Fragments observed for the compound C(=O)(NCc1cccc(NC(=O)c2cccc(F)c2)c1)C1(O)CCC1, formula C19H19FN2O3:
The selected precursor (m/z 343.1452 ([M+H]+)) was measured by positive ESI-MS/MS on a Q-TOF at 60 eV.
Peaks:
75.023[3] C6H3+ / 77.039[17] C6H5+ / 78.035[3] / 95.029[60] C6H4F+ / 104.050[18] / 107.050[4] / 123.025[100] C7H4FO+ / 132.045[77] C8H6NO+ / 165.071[16] / 170.051[4] / 180.081[5] C13H10N+ / 183.061[22] / 185.063[8] C12H8FN+ / 190.066[6] / 198.072[3] C13H9FN+ / 208.057[4] C14H7FN+ / 210.071[5] C14H9FN+ / 213.059[5] C13H8FNO+ / 227.074[7] C14H10FNO+ / 228.082[3] C14H11FNO+
Ion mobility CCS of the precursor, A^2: 189.4
